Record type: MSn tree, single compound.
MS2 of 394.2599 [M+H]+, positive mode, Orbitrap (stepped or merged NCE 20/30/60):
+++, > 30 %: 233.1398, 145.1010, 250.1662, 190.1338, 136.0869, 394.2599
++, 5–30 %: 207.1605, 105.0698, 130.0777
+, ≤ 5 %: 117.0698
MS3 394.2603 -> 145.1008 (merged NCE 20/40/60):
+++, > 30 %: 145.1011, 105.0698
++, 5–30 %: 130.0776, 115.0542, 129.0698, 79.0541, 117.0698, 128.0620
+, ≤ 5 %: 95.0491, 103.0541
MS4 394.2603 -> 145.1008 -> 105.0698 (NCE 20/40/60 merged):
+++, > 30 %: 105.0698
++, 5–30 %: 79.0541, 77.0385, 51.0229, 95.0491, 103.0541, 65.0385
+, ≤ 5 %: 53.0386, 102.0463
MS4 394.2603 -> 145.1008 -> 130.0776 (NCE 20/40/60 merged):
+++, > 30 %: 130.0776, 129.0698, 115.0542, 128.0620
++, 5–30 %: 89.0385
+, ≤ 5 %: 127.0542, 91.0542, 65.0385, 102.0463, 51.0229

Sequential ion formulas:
C23H32N5O+ -(C12H19N5O)-> C11H13+ -(C3H4)-> C8H9+
C23H32N5O+ -(C12H19N5O)-> C11H13+ -(CH3)-> C10H10+
1. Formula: C23H31N5O
2. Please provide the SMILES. Cc1ccc2c(c1)C(NC(=O)NC1CCN(c3cc(C)nc(C)n3)CC1)CCC2
